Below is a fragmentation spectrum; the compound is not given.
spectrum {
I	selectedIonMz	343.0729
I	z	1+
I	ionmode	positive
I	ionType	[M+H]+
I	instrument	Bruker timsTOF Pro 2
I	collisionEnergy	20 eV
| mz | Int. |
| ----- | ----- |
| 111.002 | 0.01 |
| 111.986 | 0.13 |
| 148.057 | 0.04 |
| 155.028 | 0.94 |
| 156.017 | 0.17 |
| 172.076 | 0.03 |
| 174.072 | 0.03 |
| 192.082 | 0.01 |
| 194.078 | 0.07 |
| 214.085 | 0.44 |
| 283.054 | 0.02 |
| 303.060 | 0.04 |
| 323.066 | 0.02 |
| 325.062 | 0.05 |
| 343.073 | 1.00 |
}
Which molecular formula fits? C15H13F3N2O2S
Predicted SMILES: O=C(c1cscn1)N1CCOC(c2ccccc2C(F)(F)F)C1
What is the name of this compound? 4-(1,3-thiazole-4-carbonyl)-2-[2-(trifluoromethyl)phenyl]morpholine
